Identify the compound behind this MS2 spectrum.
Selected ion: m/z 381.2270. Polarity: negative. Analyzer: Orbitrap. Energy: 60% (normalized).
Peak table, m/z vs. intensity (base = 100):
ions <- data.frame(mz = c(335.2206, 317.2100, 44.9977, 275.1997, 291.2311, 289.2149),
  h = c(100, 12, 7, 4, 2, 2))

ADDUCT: [M+HCOO]-
NEUTRAL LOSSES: CH2O2 (formic acid from the adduct) to 335.2206
FORMULA: C20H32O4
CLASS: Lipids and lipid-like molecules > Prenol lipids > Diterpenoids
SMILES: C1CC(=C)C(CCC(C)CC(=O)O)C2(C)CCCC(C)(C(=O)O)C12
NAME: Dihydroagathic acid
